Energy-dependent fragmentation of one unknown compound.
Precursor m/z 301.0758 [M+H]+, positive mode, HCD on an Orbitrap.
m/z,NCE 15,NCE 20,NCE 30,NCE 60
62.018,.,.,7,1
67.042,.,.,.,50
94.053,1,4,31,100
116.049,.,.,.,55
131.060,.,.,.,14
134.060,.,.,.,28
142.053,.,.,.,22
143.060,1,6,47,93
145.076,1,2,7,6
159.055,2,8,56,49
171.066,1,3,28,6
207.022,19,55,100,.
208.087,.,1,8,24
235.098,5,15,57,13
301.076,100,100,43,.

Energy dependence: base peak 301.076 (C14H13N4O2S+) at low CE -> 94.053 (C5H6N2+) at high CE.
Label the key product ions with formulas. 207.022 C9H7N2O2S+, 143.060 C9H7N2+, 142.053 C9H6N2+, 94.053 C5H6N2+. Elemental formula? C14H12N4O2S. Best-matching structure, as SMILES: O=S(=O)(Nc1ccccn1)c1ccc(-n2cccn2)cc1.
